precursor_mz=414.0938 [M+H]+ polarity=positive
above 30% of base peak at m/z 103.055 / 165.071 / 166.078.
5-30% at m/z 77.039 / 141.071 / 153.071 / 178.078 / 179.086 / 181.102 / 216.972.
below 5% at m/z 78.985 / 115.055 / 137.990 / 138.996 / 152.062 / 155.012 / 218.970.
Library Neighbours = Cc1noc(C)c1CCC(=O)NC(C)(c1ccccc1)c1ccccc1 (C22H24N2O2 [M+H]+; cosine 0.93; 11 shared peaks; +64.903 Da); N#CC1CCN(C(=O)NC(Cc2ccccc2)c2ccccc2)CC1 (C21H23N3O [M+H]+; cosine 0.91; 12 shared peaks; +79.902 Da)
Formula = C22H20ClNO3S
Fragments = 181.102 C14H13+, 179.086 C14H11+, 103.055 C8H7+
Groups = amide, sulfone, benzene ring, aryl chloride
Smiles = CS(=O)(=O)c1ccc(Cl)c(C(=O)NC(Cc2ccccc2)c2ccccc2)c1
Name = 2-chloro-N-(1,2-diphenylethyl)-5-methanesulfonylbenzamide
Instrument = Bruker timsTOF Pro 2
Collision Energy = 60 eV
Ccs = 195.8
